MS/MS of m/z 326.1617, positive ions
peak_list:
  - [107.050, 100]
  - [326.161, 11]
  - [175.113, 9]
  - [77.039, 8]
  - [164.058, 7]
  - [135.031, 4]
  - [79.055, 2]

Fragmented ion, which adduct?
[M+H]+
Give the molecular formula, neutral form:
C17H19N5O2
Which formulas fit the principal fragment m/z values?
175.113 C12H15O+, 164.058 C6H6N5O+, 135.031 C5H3N4O+, 107.050 C7H7O+, 77.039 C6H5+
Structure, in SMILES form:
O=c1nc(NCc2ccc(OC3CCCC3)cc2)[nH]c2[nH]ncc12
MS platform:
Bruker timsTOF Pro 2
CE:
stepped 20/40/60 eV
Collision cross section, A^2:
183.3
